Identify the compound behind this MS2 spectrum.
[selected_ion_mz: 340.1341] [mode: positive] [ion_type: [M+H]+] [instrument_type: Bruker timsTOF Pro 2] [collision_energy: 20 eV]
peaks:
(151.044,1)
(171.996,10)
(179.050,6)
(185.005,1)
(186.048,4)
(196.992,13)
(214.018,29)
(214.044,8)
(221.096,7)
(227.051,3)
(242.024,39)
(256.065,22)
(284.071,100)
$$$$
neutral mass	339.1262
fragments	284.071 C11H12ClFN5O+; 242.024 C8H6ClFN5O+; 214.044 C10H10ClFNO+; 186.048 C9H10ClFN+; 171.996 C7H4ClFNO+
formula	C15H19ClFN5O
rdbe	8
smiles	CC(C)N(C(=O)c1nnn(C(C)(C)C)n1)c1ccc(F)cc1Cl
name	2-tert-butyl-N-(2-chloro-4-fluorophenyl)-N-(propan-2-yl)-2H-1,2,3,4-tetrazole-5-carboxamide
